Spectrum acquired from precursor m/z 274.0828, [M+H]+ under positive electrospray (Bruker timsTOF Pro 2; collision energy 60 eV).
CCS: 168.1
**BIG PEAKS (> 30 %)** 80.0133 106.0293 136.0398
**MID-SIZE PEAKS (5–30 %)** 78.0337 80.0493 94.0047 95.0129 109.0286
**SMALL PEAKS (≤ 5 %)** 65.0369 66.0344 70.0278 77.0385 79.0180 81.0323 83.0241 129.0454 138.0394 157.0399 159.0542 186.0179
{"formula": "C13H11N3O4", "smiles": "Cn1nc(C(=O)Nc2ccc3c(c2)OCO3)ccc1=O"}
